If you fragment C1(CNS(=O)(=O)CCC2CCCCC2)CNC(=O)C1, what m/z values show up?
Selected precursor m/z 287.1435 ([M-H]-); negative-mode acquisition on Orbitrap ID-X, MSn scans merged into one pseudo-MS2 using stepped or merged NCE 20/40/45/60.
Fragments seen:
strong (>30%): 63.9620 113.0718 287.1434
medium (5-30%): 41.9984 78.9732 79.9809 190.0905
weak (<5%): 61.9703 64.9698 84.0455
